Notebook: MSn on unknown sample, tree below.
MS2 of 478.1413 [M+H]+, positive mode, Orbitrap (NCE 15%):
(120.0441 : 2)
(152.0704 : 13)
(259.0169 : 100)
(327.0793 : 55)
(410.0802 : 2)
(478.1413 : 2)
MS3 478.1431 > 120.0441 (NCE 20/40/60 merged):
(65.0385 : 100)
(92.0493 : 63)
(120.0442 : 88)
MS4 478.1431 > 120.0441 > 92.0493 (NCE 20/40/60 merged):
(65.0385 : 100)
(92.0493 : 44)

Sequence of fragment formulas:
C25H24N3O5S+ -(C18H18N2O4S)-> C7H6NO+ -(CO)-> C6H6N+
1. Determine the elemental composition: C25H23N3O5S
2. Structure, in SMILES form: COC(=O)c1ccccc1NC(=O)CSc1nc2c(oc3ccccc32)c(=O)n1C1CCCC1
